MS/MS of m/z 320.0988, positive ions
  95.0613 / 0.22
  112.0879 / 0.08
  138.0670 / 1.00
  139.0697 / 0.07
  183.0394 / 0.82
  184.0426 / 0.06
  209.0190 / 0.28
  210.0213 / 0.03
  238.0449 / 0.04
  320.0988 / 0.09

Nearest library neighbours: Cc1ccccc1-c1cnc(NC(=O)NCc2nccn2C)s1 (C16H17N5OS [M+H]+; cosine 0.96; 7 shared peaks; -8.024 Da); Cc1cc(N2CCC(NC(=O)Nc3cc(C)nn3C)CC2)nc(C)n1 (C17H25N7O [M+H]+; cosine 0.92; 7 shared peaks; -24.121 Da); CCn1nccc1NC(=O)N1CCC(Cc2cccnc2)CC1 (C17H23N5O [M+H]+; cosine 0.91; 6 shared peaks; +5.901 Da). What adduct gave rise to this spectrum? [M+H]+. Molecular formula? C14H14FN5OS. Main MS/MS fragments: 238.0449 C10H9FN3OS+, 209.0190 C9H6FN2OS+, 183.0394 C8H8FN2S+, 138.0670 C6H8N3O+, 112.0879 C5H10N3+. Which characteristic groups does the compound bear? urea; benzene ring; pyrazole; thiazole; aryl fluoride. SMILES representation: Cc1cc2sc(NC(=O)NCc3ccnn3C)nc2cc1F. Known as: 3-(5-fluoro-6-methyl-1,3-benzothiazol-2-yl)-1-[(1-methyl-1H-pyrazol-5-yl)methyl]urea. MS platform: Bruker timsTOF Pro 2. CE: 20 eV.
